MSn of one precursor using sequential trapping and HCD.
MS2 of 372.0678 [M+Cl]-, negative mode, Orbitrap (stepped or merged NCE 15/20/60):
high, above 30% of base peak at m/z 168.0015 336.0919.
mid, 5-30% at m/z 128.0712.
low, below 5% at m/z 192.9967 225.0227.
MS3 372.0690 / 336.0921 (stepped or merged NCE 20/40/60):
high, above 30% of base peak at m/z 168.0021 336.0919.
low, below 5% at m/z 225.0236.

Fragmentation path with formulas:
C16H17Cl2FN3O2-, minus ClH gives C16H16ClFN3O2-
Question: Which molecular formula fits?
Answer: C16H17ClFN3O2
Question: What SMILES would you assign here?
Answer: C1CCCC(C(=O)NC)N1C(=O)c1[nH]c2ccc(F)cc2c1Cl
